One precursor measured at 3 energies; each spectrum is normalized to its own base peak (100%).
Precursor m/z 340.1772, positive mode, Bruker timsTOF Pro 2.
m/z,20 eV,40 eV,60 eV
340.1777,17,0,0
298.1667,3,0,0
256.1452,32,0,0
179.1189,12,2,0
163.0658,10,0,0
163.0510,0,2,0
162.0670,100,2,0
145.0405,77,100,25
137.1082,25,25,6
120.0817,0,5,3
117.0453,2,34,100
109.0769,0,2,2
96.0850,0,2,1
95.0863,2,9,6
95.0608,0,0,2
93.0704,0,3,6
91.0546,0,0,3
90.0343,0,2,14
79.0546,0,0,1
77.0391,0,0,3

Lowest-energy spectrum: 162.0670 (C8H8N3O+) on top. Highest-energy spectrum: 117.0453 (C7H5N2+) on top.
{"adduct": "[M+H]+", "fragments": "256.1452 C15H18N3O+, 179.1189 C10H15N2O+, 162.0670 C8H8N3O+, 145.0405 C8H5N2O+, 137.1082 C8H13N2+, 117.0453 C7H5N2+", "formula": "C18H21N5O2", "smiles": "Cc1nc(C2(NC(=O)c3cc4cccn4cn3)CCCCCC2)no1"}
